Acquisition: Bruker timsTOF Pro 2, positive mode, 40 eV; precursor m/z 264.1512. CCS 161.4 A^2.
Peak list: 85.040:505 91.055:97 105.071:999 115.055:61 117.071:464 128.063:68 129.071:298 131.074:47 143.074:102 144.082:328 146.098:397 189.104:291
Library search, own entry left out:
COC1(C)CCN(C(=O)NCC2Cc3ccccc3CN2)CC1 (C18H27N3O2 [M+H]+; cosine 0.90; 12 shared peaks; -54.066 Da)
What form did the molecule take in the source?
[M+H]+
What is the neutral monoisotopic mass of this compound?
263.1434
Candidate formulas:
C14H18FN3O (+2.0 ppm), C12H23FNO2P (-4.3 ppm), C17H17N3 (+6.4 ppm), C9H18F5N3 (+7.0 ppm); 10 CHNOPSFCl formulas within 10 ppm
Which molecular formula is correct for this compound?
C14H18FN3O
Precursor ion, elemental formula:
C14H19FN3O+
Annotated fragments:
189.104 C11H13N2O+; 144.082 C7H11FNO+; 143.074 C7H10FNO+; 128.063 C5H7FN3+; 85.040 C3H5N2O+
Annotated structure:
O=C(NCC1Cc2ccccc2CN1)N1CC(F)C1
